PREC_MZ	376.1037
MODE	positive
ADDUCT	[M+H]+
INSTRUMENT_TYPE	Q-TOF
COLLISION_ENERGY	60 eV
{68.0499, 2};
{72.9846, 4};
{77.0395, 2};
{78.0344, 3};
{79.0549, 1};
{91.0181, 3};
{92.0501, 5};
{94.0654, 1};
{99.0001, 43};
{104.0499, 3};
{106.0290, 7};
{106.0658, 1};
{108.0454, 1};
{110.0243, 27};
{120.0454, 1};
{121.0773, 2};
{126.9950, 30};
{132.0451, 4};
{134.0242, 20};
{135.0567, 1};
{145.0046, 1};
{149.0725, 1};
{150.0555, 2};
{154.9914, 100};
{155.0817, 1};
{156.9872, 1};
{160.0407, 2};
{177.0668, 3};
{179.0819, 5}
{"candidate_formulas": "C13H18ClF4N3O3 (-2.3 ppm), C18H18ClN3O4 (-5.8 ppm), C11H24Cl2N5O3P (-7.9 ppm); 128 CHNOPSFCl formulas within 10 ppm", "formula": "C18H18ClN3O4", "precursor_ion": "C18H19ClN3O4+", "smiles": "Clc1cc(C(=O)N2CC3CC2C3c2ocnc2C(=O)N(C)C)ccc1O"}
